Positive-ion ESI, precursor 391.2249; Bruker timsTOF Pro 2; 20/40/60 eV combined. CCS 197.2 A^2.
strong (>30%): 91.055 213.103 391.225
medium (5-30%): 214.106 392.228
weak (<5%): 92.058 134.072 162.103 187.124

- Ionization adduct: [M+H]+
- Composition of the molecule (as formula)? C22H26N6O
- Marker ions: 91.055 = benzyl/tropylium
- Substructure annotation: amide; benzene ring; piperidine; pyrazole; pyrimidine
- Candidate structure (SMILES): CCc1c(C(=O)NC2CCCN(c3ncccn3)C2)cnn1Cc1ccccc1
